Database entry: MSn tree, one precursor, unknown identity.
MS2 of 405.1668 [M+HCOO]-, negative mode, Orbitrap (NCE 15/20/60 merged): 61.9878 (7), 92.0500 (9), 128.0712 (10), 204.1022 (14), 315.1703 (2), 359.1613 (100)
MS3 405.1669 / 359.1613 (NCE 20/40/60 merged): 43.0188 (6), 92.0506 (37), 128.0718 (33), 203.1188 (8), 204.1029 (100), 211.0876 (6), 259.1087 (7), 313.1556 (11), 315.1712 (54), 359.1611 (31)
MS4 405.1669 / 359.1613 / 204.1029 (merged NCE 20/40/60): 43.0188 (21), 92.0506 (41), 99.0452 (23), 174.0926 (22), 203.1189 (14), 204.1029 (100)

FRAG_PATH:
C20H25N2O7-, minus CH2O2 gives C19H23N2O5-, minus C7H9NO3 gives C12H14NO2-
Neutral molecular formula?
C19H24N2O5
Assigned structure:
O=C(O)C1CCN(C(=O)c2ccc(NC(=O)C3CCCOC3)cc2)CC1
